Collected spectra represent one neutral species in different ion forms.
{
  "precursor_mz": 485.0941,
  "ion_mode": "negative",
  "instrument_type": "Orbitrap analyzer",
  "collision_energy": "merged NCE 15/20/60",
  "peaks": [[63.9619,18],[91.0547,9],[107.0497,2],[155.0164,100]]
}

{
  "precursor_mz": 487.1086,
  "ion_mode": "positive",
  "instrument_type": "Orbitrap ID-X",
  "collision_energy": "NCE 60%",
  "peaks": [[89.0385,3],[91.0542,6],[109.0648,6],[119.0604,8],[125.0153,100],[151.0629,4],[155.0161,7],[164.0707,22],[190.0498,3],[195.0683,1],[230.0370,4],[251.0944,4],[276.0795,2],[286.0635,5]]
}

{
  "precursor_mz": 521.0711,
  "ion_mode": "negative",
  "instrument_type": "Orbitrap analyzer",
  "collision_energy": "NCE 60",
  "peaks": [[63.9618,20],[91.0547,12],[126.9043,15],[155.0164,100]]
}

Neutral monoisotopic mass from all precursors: 486.1014 from 485.0941 as [M-H]-; 486.1013 from 487.1086 as [M+H]+; 486.1017 from 521.0711 as [M+Cl]-.
formula	C24H23ClN2O5S
fragments	from the [M+H]+ precursor, 164.0707 C9H10NO2+; 155.0161 C7H7O2S+; 125.0153 C7H6Cl+; 109.0648 C7H9O+; 91.0542 C7H7+
smiles	Cc1ccc(S(=O)(=O)N(CC(=O)Nc2ccc3c(c2)OCCO3)Cc2ccc(Cl)cc2)cc1
